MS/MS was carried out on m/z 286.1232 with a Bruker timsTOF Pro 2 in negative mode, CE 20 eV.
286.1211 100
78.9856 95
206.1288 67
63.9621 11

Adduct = [M-H]-
Formula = C12H21N3O3S
Fragments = 206.1288 C11H16N3O-; 78.9856 CH3O2S-; 63.9621 O2S-
Groups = amide, sulfone, pyrazole
Smiles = CC(C)c1cc(C(=O)NCC(C)(C)S(C)(=O)=O)n[nH]1
